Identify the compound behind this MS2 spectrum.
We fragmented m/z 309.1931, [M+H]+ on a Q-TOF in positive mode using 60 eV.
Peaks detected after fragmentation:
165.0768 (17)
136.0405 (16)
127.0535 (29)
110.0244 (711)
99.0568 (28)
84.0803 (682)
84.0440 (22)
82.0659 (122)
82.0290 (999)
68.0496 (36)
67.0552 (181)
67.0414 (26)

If [M+H]+ is correct, the neutral compound is 309.1931 - 1.0073 = 308.1858 Da.
We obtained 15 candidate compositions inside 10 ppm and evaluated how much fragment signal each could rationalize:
C15H24N4O3 +3.2 ppm, 99%
C13H21FN8 -4.9 ppm, 74%
C9H25N8O2P +6.5 ppm, 74%
C10H22F2N8O -8.6 ppm, 74%
C20H24N2O -9.9 ppm, 74%
With C15H24N4O3, the peak at m/z 110.0244 becomes C5H4NO2+; with C13H21FN8 it stays unassigned.
Fragment-based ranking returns C15H24N4O3; error = +3.2 ppm, RDBE = 6.
Main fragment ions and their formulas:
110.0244 C5H4NO2+, loss of C10H21N3O
84.0803 C5H10N+, loss of C10H15N3O3; tetrahydropyridinium (piperidine type)
82.0659 C5H8N+, loss of C10H17N3O3
82.0290 C4H4NO+, loss of C11H21N3O2
68.0496 C4H6N+, loss of C11H19N3O3
67.0552 C5H7+, loss of C10H18N4O3
ID: C(=O)(NC1CCN(C(=O)NC(C)(C)C)CC1)c1cc(C)no1  FORMULA: C15H24N4O3
